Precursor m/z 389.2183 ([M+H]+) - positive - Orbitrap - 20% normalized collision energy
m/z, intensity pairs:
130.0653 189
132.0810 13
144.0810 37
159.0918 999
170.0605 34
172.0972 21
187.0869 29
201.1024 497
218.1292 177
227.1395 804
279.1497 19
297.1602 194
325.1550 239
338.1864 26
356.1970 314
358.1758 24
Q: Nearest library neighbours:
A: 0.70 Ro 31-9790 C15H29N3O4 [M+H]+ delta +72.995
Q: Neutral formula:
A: C20H28N4O4
Q: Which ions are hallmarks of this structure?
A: 159.0918 = tryptophan immonium, 130.0653 = indolylmethyl (quinolinium)
Q: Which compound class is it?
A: Amino acids, peptides, and analogues
Q: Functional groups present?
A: amide; benzene ring; indole
Q: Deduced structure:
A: CNC(=O)C(Cc1c[nH]c2ccccc12)NC(=O)C(CC(=O)NO)CC(C)C
Q: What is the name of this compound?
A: Ilomastat
